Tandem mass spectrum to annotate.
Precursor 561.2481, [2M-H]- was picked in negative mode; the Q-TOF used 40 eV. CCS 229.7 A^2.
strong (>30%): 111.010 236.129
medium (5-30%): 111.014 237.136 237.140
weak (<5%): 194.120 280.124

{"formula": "C14H19NO5", "smiles": "CC(C)CC1COCCN1C(=O)c1ccc(C(=O)O)o1", "name": "5-[3-(2-methylpropyl)morpholine-4-carbonyl]furan-2-carboxylic acid"}
